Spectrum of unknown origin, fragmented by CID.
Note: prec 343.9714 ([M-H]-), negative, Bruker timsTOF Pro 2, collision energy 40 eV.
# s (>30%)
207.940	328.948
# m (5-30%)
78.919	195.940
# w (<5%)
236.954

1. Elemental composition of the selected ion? C11H11BrN3O3S-
2. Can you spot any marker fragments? 78.919 = bromide
3. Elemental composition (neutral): C11H12BrN3O3S
4. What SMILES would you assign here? CCS(=O)(=O)c1nnc(-c2ccc(OC)c(Br)c2)[nH]1
5. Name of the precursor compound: 3-(3-bromo-4-methoxyphenyl)-5-(ethanesulfonyl)-4H-1,2,4-triazole
